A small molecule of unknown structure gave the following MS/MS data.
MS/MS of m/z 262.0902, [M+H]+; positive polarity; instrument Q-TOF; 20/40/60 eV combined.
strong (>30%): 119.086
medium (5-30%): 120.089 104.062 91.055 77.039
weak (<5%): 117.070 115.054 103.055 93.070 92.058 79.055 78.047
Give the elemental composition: C14H15NO2S
Structure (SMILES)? Cc1cc(C)cc(CS(=O)(=O)c2ccccn2)c1
